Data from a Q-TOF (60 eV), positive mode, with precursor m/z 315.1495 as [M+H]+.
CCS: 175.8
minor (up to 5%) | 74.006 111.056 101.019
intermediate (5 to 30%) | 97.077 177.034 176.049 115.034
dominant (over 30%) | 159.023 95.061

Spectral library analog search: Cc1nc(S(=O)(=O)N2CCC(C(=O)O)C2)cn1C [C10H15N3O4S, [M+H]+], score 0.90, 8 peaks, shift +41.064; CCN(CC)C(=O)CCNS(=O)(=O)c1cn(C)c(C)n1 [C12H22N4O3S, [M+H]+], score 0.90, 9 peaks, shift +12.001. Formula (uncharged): C13H22N4O3S. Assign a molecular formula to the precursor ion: C13H23N4O3S+. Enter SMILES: C1CC(CNC(=O)CCNS(=O)(=O)c2cn(C)c(C)n2)C1.
